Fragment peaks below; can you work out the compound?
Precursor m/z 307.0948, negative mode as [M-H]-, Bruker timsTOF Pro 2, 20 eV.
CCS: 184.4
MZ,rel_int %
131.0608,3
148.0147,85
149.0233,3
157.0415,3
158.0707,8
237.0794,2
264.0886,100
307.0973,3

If [M-H]- is correct, the neutral compound is 307.0948 + 1.0073 = 308.1021 Da.
formula_candidates=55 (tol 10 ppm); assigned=C15H12N6O2; error=-0.3 ppm; rdbe=13
Can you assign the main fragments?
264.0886 C14H10N5O-, loss of isocyanic acid (CHNO)
158.0707 C9H8N3-, loss of C6H3N3O2
148.0147 C6H2N3O2-, loss of C9H9N3
It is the C15H12N6O2 compound drawn as NC(=O)c1nccnc1C(=O)Nc1cnn(-c2ccccc2)c1.
